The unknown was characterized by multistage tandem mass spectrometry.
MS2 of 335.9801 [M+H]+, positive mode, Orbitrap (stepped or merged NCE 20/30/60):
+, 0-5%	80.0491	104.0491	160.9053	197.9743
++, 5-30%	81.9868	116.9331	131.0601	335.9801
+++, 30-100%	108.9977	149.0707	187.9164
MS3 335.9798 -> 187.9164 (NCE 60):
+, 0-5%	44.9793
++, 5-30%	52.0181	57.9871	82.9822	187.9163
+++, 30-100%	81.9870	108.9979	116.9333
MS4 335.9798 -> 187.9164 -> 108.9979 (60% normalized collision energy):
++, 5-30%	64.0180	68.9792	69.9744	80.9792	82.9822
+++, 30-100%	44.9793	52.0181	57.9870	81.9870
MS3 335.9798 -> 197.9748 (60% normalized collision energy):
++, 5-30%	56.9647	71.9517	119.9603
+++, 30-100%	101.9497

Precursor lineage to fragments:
C13H11BrN3OS+ -(C8H8N2O)-> C5H3BrNS+ -(Br)-> C5H3NS+
FORMULA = C13H10BrN3OS
SMILES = Cc1cc(C)n(N=Cc2ccc(Br)s2)c(=O)c1C#N
